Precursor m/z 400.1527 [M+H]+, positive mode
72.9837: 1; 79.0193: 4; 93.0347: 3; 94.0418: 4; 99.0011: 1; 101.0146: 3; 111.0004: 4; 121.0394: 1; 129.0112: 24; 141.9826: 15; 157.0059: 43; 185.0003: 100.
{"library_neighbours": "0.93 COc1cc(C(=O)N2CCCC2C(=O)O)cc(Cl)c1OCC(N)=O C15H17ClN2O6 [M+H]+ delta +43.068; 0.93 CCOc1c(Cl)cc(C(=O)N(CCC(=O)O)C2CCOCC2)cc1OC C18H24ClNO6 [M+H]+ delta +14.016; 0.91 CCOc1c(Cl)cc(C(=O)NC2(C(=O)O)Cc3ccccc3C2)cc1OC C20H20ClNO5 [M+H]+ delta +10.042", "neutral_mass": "399.1449", "formula": "C19H26ClNO6", "fragments": "185.0003 C8H6ClO3+, 157.0059 C7H6ClO2+, 129.0112 C6H6ClO+", "smiles": "COc1cc(C(=O)N(CCC(=O)O)C2CCOCC2)cc(Cl)c1OC(C)C", "instrument": "Bruker timsTOF Pro 2", "collision_energy": "60 eV", "ccs": "196.3"}
